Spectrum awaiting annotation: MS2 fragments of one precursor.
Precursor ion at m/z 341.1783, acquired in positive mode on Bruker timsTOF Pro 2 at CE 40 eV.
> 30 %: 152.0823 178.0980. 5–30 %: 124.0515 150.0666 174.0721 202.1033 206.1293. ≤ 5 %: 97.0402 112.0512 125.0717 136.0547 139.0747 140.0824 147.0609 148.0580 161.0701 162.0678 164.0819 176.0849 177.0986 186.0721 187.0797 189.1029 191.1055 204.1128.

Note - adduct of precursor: [M+H]+
Neutral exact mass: 340.1699
Elemental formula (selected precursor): C19H22FN4O+
Label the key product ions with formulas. 206.1293 C11H16N3O+, 178.0980 C9H12N3O+, 152.0823 C7H10N3O+
Any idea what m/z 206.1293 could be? C11H16N3O+
How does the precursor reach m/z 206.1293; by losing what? C8H6FN
Which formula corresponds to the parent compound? C19H21FN4O
Count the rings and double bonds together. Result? 11
Predicted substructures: aniline nitrogen, benzene ring, indole, piperidine, aryl fluoride
2D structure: CCn1ccnc(N2CCC(c3c[nH]c4cc(F)ccc34)CC2)c1=O
